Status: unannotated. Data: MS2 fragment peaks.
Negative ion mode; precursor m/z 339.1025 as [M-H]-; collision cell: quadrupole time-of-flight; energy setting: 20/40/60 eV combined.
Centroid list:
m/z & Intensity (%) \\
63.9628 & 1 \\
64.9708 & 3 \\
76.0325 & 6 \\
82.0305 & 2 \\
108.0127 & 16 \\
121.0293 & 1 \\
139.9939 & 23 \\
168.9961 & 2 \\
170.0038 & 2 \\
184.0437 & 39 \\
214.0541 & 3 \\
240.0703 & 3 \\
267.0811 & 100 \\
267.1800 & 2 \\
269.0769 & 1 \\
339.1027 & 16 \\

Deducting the [M-H]- adduct from the precursor gives 339.1025 + 1.0073 = 340.1098 Da.
Accurate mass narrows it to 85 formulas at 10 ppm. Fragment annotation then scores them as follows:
C15H20N2O5S +1.4 ppm, 99%
C13H22F2N2O2S2 +2.1 ppm, 98%
C8H18ClFN10S -3.4 ppm, 97%
C10H21ClN6O3S +3.9 ppm, 99%
Fragment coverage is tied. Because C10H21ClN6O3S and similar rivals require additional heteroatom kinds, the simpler C15H20N2O5S is chosen (+1.4 ppm; RDBE 7).
MS2 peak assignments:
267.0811 C12H15N2O3S-, loss of C3H4O2
184.0437 C8H10NO2S-, loss of C7H9NO3
139.9939 C6H4O2S-, loss of C9H15N2O3
108.0127 C2H6NO2S-, loss of C13H13NO3
76.0325 C6H4-, loss of C9H15N2O5S
Interpreted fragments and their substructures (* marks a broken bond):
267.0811 *N(C(=O)c1ccc(S(=O)(=O)N(C)C)cc1)C1CC1
184.0437 *c1ccc(S(=O)(=O)N(C)C)cc1
139.9939 *c1ccc(S(*)(=O)=O)cc1
108.0127 *S(=O)(=O)N(C)C
Formula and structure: C15H20N2O5S; CN(C)S(=O)(=O)c1ccc(C(=O)N(CCC(=O)O)C2CC2)cc1
